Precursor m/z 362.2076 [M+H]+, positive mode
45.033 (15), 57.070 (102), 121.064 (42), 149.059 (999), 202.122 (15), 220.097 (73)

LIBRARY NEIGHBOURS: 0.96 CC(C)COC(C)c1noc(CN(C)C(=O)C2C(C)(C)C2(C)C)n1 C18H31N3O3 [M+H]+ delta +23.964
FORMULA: C19H27N3O4
FRAGMENTS: 149.059 C9H9O2+, 121.064 C8H9O+, 57.070 C4H9+
SMILES: CCOc1ccccc1C(=O)N(C)Cc1nc(C(C)OCC(C)C)no1
INSTRUMENT: Orbitrap ID-X
COLLISION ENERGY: 15% (normalized)
